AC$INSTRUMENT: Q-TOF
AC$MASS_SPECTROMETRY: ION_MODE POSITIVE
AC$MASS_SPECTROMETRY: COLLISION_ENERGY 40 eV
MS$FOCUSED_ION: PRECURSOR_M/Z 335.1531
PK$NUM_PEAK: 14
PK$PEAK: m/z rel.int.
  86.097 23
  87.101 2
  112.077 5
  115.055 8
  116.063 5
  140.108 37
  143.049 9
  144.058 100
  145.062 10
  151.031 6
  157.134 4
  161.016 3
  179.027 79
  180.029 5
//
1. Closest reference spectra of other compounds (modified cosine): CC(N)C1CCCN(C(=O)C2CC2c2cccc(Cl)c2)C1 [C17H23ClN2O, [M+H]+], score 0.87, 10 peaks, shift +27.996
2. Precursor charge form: [M+H]+
3. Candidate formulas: C11H23ClN8S (+1.0 ppm), C8H24ClFN8OS (-2.4 ppm), C18H23ClN2O2 (+3.0 ppm), C12H23F4N2O2P (+7.5 ppm), C23H23Cl (-9.0 ppm); 54 CHNOPSFCl formulas within 10 ppm
4. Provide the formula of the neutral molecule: C18H23ClN2O2
5. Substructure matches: amide, benzene ring, piperidine, aryl chloride
6. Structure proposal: O=C(NCCC(=O)N1CCCCC1)C1CC1c1cccc(Cl)c1
7. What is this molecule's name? rac-(1R,2R)-2-(3-chlorophenyl)-N-[3-oxo-3-(piperidin-1-yl)propyl]cyclopropane-1-carboxamide
